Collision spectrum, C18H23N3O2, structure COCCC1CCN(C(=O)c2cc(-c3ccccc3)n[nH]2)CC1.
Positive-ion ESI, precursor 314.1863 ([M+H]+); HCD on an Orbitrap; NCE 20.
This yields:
- large (over 30%): 314.186
- medium (5 to 30%): 144.138 / 189.066
- small (up to 5%): 112.112 / 171.057
